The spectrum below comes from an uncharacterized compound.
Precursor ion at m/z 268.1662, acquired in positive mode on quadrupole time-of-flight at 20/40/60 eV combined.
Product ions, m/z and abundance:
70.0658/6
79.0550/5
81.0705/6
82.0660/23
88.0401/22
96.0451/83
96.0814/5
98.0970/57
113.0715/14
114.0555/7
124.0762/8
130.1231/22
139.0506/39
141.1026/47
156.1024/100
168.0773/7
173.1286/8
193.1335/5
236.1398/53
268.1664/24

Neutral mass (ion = [M+H]+): 268.1662 - 1.0073 = 267.1589 Da.
Candidates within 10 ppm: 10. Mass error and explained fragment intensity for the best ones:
C10H22FN3O4 -1.9 ppm, 22%
C13H21N3O3 +2.4 ppm, 100%
C8H22ClN7O +5.6 ppm, 35%
C7H22N7O2P +6.2 ppm, 52%
C11H18FN7 -6.9 ppm, 21%
Best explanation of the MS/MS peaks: C13H21N3O3 (+2.4 ppm, RDBE 5).
Breaking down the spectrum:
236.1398 C12H18N3O2+, loss of methanol (CH4O)
156.1024 C8H14NO2+, loss of C5H8N2O
141.1026 C7H13N2O+, loss of C6H9NO2
139.0506 C6H7N2O2+, loss of C7H15NO
130.1231 C7H16NO+, loss of C6H6N2O2
113.0715 C5H9N2O+, loss of C8H13NO2
98.0970 C6H12N+, loss of C7H10N2O3
96.0451 C5H6NO+, loss of C8H16N2O2
82.0660 C5H8N+, loss of C8H14N2O3
Fragments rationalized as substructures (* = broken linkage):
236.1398 *C1(C)CCN(C(=O)NCc2ncoc2C)CC1
156.1024 *C(=O)N1CCC(C)(OC)CC1
141.1026 *NC(=O)N1CCC(*)(C)CC1
139.0506 *C(=O)NCc1ncoc1C
ID: COC1(C)CCN(C(=O)NCc2ncoc2C)CC1  FORMULA: C13H21N3O3
